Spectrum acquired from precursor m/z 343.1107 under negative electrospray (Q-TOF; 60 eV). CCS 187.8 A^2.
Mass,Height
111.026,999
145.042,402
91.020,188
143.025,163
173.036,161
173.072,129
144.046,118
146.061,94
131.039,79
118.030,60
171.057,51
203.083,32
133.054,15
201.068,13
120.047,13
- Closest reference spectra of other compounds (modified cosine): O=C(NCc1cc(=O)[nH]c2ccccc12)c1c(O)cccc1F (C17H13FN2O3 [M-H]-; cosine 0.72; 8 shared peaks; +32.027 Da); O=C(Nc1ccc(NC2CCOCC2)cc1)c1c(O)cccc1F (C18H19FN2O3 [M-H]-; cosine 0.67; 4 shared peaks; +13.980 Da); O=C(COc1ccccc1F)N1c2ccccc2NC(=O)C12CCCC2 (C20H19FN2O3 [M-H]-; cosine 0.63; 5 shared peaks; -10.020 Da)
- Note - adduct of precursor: [M-H]-
- Neutral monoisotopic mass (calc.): 344.1172
- What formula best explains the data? C18H17FN2O4
- For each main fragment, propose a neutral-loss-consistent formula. 173.072 C10H9N2O-, 173.036 C9H5N2O2-, 144.046 C9H6NO-, 143.025 C8H3N2O-, 111.026 C6H4FO-
- Compound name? N-[1-(3-fluorophenoxy)propan-2-yl]-3-oxo-3,4-dihydro-2H-1,4-benzoxazine-8-carboxamide
- Translate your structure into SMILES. CC(COc1cccc(F)c1)NC(=O)c1cccc2c1OCC(=O)N2
